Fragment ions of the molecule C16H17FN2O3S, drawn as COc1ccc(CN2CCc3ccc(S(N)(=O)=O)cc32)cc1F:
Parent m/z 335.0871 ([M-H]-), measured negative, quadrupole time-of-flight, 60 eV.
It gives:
mass_to_charge = [77.965, 78.973, 79.981, 114.035, 115.043, 116.051, 130.054, 131.062, 132.046, 169.020, 195.024];
i = [67, 91, 63, 27, 54, 131, 44, 321, 27, 259, 1000];
label = ["NO2S-", "HNO2S-", "H2NO2S-", "C8H4N-", "C8H5N-", "C8H6N-", "", "", "C8H6NO-", "", ""]
Ion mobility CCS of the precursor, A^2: 184.8
